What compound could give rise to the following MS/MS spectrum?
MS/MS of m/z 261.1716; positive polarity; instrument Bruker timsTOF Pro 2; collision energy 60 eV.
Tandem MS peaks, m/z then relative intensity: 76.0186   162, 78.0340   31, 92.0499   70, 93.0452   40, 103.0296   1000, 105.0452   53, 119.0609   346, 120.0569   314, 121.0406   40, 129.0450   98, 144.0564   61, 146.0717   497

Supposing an [M+H]+ ion, M works out to 261.1716 - 1.0073 = 260.1643 Da.
We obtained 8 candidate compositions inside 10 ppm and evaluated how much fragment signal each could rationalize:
C11H21FN4O2 -2.0 ppm, 12%
C14H20N4O +2.4 ppm, 87%
C14H28S2 +4.2 ppm, 0%
C13H24O5 +7.5 ppm, 0%
C7H17FN10 +8.3 ppm, 29%
Best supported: C14H20N4O, mass error +2.4 ppm, RDBE 7.
Reading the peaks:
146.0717 C8H8N3+, loss of C6H13NO
129.0450 C8H5N2+, loss of C6H16N2O
120.0569 C6H6N3+, loss of C8H15NO
119.0609 C7H7N2+, loss of C7H14N2O
103.0296 C6H3N2+, loss of C8H18N2O
92.0499 C6H6N+, loss of C8H15N3O
76.0186 C5H2N+, loss of C9H19N3O
For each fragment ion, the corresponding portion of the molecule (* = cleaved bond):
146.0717 *CCNc1ccc(C#N)cn1
120.0569 *Nc1ccc(C#N)cn1
119.0609 *CCNc1ccc(*)cn1
103.0296 *c1ccc(C#N)cn1
The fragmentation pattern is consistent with N#Cc1ccc(NCCN2CCC(CO)CC2)nc1, formula C14H20N4O.
